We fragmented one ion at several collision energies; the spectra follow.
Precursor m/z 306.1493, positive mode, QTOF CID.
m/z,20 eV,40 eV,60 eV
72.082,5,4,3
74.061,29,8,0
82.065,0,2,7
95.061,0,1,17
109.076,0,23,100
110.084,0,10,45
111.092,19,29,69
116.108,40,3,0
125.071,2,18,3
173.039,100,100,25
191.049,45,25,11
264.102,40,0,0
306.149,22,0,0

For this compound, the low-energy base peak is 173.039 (C6H9N2O2S+) and the high-energy base peak is 109.076 (C6H9N2+).
adduct: [M+H]+
fragments: 264.102 C9H18N3O4S+, 173.039 C6H9N2O2S+, 116.108 C6H14NO+, 111.092 C6H11N2+, 110.084 C6H10N2+, 109.076 C6H9N2+, 95.061 C5H7N2+, 74.061 C3H8NO+
formula: C12H23N3O4S
name: N-(2,3-dihydroxypropyl)-1,3,5-trimethyl-N-(propan-2-yl)-1H-pyrazole-4-sulfonamide
smiles: Cc1nn(C)c(C)c1S(=O)(=O)N(CC(O)CO)C(C)C
